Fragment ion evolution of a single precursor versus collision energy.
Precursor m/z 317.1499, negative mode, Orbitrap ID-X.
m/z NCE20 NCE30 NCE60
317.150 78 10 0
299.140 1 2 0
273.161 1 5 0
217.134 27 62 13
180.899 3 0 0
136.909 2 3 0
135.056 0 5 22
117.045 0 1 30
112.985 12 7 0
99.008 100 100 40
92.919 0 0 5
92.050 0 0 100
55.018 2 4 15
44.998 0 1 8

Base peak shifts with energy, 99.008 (C4H3O3-) first, then 92.050 (C6H6N-) at the top of the ramp.
Q: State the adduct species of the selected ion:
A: [M-H]-
Q: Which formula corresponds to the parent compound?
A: C17H22N2O4
Q: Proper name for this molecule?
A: 4-[2-(1-azepanylcarbonyl)anilino]-4-oxobutanoic acid
Q: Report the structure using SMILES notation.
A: O=C(O)CCC(=O)Nc1ccccc1C(=O)N1CCCCCC1
